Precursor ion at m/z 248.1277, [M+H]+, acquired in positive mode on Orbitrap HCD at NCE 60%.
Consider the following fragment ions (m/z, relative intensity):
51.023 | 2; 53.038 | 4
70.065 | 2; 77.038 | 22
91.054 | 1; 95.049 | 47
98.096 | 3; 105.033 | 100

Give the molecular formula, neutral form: C14H17NO3. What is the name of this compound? 1-benzoyl-3-methylpiperidine-3-carboxylic acid. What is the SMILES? CC1(C(=O)O)CCCN(C(=O)c2ccccc2)C1.
